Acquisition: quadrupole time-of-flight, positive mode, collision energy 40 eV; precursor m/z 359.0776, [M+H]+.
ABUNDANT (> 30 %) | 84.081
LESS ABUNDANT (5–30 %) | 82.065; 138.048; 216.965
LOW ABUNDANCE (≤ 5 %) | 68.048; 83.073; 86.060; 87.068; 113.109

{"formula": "C15H20BrFN2O2", "smiles": "CC(Oc1ccc(F)cc1Br)C(=O)N(C)C1CCNCC1"}
